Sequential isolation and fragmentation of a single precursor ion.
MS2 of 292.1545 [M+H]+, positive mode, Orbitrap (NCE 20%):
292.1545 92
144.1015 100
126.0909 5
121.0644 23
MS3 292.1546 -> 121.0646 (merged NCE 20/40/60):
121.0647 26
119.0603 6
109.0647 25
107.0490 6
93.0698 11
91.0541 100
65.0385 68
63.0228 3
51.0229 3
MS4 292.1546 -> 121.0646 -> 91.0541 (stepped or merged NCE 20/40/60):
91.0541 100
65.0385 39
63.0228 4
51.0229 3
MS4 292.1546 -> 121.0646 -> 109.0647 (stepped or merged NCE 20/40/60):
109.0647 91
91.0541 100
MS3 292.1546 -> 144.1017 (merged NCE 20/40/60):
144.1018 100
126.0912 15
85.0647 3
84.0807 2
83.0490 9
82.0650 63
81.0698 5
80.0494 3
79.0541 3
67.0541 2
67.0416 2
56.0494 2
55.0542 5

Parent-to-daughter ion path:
C16H22NO4+ -(C8H13NO3)-> C8H9O+ -(CH2O)-> C7H7+
C16H22NO4+ -(C8H13NO3)-> C8H9O+ -(C)-> C7H9O+
C16H22NO4+ -(C9H8O2)-> C7H14NO2+
{"formula": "C16H21NO4", "smiles": "COc1ccccc1CC(=O)N1CCC(CC(=O)O)CC1"}
